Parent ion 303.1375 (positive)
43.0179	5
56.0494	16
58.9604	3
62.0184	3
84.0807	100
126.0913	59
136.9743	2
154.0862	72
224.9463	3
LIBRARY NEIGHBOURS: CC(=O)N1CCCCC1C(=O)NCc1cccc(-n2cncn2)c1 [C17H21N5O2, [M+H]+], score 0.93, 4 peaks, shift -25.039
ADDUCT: [M+H]+
FORMULA: C13H22N2O4S
PRECURSOR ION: C13H23N2O4S+
FRAGMENTS: 154.0862 C8H12NO2+; 126.0913 C7H12NO+; 84.0807 C5H10N+; 56.0494 C3H6N+; 43.0179 C2H3O+
SMILES: CC(=O)N1CCCCC1C(=O)NCC1(S(C)(=O)=O)CC1
INSTRUMENT: Orbitrap ID-X, MSn scans merged into one pseudo-MS2
COLLISION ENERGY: merged NCE 15/20/40/60
